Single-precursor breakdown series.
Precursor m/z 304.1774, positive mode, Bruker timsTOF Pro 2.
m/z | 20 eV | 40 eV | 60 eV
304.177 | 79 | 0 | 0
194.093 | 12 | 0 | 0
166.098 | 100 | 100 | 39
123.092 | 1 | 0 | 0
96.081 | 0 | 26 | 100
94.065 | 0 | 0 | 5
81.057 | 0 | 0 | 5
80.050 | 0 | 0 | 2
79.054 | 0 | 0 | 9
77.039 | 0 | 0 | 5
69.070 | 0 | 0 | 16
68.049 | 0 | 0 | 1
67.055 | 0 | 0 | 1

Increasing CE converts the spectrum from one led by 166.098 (C8H12N3O+) to one led by 96.081 (C6H10N+).
{"adduct": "[M+H]+", "formula": "C15H21N5O2", "smiles": "N#CCCN(C(=O)Cn1nc2n(c1=O)CCCCC2)C1CC1"}
